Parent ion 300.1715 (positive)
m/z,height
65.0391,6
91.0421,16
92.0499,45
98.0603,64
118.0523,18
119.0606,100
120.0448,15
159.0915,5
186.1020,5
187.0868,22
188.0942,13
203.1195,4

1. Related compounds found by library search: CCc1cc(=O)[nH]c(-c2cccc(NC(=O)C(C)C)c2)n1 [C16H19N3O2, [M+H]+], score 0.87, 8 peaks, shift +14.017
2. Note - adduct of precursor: [M+H]+
3. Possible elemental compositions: C17H21N3O2 (+2.8 ppm), C16H26ClNO2 (-3.3 ppm), C12H22ClN7 (+5.7 ppm); 21 CHNOPSFCl formulas within 10 ppm
4. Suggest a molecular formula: C17H21N3O2
5. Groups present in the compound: amide; benzene ring; pyrimidine
6. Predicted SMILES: CCc1cc(=O)[nH]c(-c2cccc(NC(=O)C(C)(C)C)c2)n1
7. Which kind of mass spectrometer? Bruker timsTOF Pro 2
8. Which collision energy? 60 eV
9. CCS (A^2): 178.6
